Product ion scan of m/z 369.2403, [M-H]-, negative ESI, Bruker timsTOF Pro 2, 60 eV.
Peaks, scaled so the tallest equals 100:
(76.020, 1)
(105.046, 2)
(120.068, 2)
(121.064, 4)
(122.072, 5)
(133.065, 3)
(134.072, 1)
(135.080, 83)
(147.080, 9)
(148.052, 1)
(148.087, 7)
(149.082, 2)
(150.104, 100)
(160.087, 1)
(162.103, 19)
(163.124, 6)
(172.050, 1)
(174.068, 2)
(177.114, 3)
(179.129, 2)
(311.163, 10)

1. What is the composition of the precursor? C20H29N6O-
2. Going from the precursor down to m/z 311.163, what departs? C4H10
3. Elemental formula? C20H30N6O
4. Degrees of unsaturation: 9
5. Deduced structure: CCCN(CC)c1ccc(C(=O)N2CCC(c3n[nH]c(CC)n3)CC2)cn1
